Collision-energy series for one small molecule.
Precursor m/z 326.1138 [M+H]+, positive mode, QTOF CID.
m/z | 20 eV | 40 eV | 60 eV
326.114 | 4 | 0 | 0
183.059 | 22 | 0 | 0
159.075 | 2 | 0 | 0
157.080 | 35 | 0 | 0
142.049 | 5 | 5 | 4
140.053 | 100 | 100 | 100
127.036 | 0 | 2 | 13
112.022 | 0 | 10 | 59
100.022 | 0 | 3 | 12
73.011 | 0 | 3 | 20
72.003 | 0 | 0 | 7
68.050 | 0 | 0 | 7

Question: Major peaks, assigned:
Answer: 183.059 C8H11N2OS+; 157.080 C7H13N2S+; 140.053 C7H10NS+; 127.036 C7H5F2+; 112.022 C5H6NS+; 100.022 C4H6NS+
Question: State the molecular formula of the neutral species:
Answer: C15H17F2N3OS
Question: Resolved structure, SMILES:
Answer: CCC(NC(=O)NCc1cc(F)cc(F)c1)c1nc(C)cs1
